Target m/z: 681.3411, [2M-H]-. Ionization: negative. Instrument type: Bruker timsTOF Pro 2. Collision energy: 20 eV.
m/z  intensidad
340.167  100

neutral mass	341.1739
formula	C19H23N3O3
fragments	340.167 C19H22N3O3-
